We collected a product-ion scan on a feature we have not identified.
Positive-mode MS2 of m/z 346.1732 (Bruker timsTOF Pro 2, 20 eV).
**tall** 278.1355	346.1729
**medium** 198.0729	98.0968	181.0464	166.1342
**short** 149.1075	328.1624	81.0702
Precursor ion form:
[M+H]+
Which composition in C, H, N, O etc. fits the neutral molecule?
C19H21F2N3O
What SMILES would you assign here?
C1CCCC(NC(=O)C2CC2c2c(F)cccc2F)C1n1cccn1
